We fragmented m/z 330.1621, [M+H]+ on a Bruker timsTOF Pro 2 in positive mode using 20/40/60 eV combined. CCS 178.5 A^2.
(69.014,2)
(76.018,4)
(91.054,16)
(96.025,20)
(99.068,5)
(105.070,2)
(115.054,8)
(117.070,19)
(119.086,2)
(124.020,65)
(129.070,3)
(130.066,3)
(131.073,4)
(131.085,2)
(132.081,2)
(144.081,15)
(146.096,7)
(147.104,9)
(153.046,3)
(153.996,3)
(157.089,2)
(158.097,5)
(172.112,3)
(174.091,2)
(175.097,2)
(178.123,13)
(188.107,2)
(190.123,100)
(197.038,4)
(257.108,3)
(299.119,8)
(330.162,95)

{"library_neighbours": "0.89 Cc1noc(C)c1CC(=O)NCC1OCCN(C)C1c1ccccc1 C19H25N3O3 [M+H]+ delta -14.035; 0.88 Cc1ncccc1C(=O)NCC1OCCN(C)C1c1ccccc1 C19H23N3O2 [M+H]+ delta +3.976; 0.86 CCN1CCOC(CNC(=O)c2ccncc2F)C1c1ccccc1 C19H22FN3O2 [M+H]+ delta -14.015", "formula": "C18H20FN3O2", "precursor_ion": "C18H21FN3O2+", "smiles": "CN1CCOC(CNC(=O)c2ccncc2F)C1c1ccccc1"}
